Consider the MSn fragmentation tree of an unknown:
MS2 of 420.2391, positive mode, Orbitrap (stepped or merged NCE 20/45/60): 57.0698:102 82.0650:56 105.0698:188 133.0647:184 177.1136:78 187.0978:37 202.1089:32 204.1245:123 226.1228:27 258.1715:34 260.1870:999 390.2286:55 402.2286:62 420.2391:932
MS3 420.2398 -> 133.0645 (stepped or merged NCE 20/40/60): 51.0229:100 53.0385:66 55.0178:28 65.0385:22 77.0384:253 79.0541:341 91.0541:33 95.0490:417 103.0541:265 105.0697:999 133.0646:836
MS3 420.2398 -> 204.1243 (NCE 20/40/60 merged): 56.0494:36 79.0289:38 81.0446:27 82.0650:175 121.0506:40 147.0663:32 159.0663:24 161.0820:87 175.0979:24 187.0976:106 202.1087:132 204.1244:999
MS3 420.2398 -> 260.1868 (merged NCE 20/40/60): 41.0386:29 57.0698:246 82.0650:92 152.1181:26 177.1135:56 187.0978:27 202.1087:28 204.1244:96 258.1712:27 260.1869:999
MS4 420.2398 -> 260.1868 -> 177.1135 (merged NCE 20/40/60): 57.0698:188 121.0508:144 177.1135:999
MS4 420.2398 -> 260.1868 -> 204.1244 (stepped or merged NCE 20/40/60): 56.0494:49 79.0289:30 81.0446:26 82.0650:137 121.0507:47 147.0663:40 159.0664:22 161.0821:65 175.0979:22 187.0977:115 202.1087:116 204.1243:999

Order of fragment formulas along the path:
C24H30N5O2+ -(C15H21N5O)-> C9H9O+
C24H30N5O2+ -(C14H16O2)-> C10H14N5+
C24H30N5O2+ -(C10H8O2)-> C14H22N5+ -(C5H9N)-> C9H13N4+
C24H30N5O2+ -(C10H8O2)-> C14H22N5+ -(C4H8)-> C10H14N5+
- Which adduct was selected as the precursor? [M+H]+
- What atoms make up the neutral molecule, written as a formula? C24H29N5O2
- Enter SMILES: C(C)(C)(C)c1ccc2nnc(C3CCN(C(=O)C4COc5ccccc5C4)CC3)n2n1
